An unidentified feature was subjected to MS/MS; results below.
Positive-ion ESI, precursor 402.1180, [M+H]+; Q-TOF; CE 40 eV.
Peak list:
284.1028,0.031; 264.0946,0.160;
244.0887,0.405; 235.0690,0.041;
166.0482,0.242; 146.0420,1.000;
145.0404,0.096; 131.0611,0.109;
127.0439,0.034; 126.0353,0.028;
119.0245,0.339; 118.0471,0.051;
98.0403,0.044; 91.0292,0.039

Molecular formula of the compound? C19H14F3N5O2. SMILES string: N#Cc1ccc(C(=O)N2CCC(c3nc(-c4ccccc4)no3)(C(F)(F)F)C2)[nH]1.
